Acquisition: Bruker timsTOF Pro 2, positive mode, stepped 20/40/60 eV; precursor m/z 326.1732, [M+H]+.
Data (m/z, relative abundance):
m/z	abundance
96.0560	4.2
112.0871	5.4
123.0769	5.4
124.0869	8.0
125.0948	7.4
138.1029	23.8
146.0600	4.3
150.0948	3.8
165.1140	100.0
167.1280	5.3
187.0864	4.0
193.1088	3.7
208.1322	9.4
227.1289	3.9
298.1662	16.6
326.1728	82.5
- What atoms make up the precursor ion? C16H20N7O+
- Any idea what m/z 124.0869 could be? C6H10N3+
- What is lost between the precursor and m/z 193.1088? C7H7N3
- What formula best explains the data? C16H19N7O
- How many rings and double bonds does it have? 11
- SMILES: CC(C)c1nnc2n1CCN(C(=O)Cn1nnc3ccccc31)C2
